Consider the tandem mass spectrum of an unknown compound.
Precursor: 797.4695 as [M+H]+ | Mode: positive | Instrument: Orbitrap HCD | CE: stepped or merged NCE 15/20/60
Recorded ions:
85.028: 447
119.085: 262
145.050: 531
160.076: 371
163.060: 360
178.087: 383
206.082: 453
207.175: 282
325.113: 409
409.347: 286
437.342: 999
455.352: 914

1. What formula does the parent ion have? C42H69O14+
2. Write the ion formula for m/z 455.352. C30H47O3+
3. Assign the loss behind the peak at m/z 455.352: C12H22O11
4. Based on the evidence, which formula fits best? C42H68O14
5. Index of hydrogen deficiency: 9
6. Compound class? Terpene glycosides
7. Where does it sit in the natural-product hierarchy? Terpenoids; Triterpenoids
8. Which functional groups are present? carboxylic acid; alcohol; glycoside
9. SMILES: CC1(C)CCC2(C(=O)O)CCC3(C)C(=CCC4C5(C)CCC(OC6OC(CO)C(O)C(O)C6OC6OC(CO)C(O)C(O)C6O)C(C)(CO)C5CCC43C)C2C1
10. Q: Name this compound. (3beta,5xi,9xi)-3-{[2-O-(beta-D-Glucopyranosyl)-beta-D-glucopyranosyl]oxy}-23-hydroxyolean-12-en-28-oic acid
